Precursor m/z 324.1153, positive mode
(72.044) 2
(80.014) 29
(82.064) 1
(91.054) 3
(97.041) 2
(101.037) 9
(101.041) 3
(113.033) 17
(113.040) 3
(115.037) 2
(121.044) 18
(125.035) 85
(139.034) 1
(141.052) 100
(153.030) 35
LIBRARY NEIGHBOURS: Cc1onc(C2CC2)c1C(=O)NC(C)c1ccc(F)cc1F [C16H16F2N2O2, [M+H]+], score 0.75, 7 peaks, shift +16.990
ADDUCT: [M+H]+
FORMULA: C15H15F2N3O3
DIAGNOSTIC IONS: 91.054 = benzyl/tropylium
NAME: N-[1-(3,4-difluorophenyl)ethyl]-2-(3,6-dioxo-1,2,3,6-tetrahydropyridazin-1-yl)-N-methylacetamide
SMILES: CC(c1ccc(F)c(F)c1)N(C)C(=O)Cn1[nH]c(=O)ccc1=O
INSTRUMENT: Bruker timsTOF Pro 2
COLLISION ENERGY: 40 eV
CCS: 173.2
